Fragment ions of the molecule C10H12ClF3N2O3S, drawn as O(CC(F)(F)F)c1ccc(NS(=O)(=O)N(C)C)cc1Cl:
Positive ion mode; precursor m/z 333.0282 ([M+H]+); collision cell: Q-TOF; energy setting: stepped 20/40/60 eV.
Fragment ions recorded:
abundant (above 30% of base peak): 224.0092 [C8H6ClF3NO+]
less abundant (5-30%): 80.0132,83.0104 [C2H2F3+],106.0290 [C6H4NO+],142.0061
low abundance (below 5%): 78.0340,114.9950,196.9979,233.0900
